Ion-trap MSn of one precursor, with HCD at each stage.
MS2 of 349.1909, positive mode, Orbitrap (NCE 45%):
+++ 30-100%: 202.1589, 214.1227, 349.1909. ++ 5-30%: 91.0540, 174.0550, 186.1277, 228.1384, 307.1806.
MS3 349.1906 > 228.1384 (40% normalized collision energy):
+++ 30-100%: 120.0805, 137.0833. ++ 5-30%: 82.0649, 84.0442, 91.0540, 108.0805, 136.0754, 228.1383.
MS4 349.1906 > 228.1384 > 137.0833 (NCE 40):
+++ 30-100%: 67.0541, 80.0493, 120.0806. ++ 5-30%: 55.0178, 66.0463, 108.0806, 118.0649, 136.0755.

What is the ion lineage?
C22H25N2O2+ -(C7H7NO)-> C15H18NO+ -(C7H7)-> C8H11NO+
1. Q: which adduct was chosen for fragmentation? [M+H]+
2. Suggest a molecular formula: C22H24N2O2
3. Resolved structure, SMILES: O=C1CC(N2CCC(Cc3ccccc3)CC2)C(=O)N1c1ccccc1
4. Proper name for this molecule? 3-(4-benzylpiperidin-1-yl)-1-phenylpyrrolidine-2,5-dione
